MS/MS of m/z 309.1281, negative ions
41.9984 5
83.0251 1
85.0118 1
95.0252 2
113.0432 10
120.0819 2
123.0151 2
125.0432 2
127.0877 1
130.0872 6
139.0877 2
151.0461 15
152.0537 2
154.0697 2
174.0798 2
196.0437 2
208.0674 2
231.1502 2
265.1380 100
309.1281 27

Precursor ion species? [M-H]-
Identify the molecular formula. C15H22N2O3S
Assign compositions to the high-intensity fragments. 265.1380 C14H21N2OS-; 151.0461 C8H9NS-; 41.9984 CNO-
What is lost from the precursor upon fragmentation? CO2 (carbon dioxide) to 265.1380
Diagnostic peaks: 41.9984 = cyanate
Proposed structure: CCCCNCC(=O)Nc1sc2c(c1C(=O)O)CCCC2
Which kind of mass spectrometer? Orbitrap ID-X, MSn scans merged into one pseudo-MS2
Which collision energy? merged NCE 20/30/40/60
